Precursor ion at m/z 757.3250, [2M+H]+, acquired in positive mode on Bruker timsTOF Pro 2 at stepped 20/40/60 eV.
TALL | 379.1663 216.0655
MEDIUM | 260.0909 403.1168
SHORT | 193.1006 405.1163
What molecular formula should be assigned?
C22H22N2O4
Ion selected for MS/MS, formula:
C44H45N4O8+
Fragment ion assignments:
379.1663 C22H23N2O4+, 260.0909 C14H14NO4+, 216.0655 C12H10NO3+
Which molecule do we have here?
1-{[4-(2-phenylmorpholine-4-carbonyl)phenyl]methyl}pyrrolidine-2,5-dione
Annotated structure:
O=C(c1ccc(CN2C(=O)CCC2=O)cc1)N1CCOC(c2ccccc2)C1
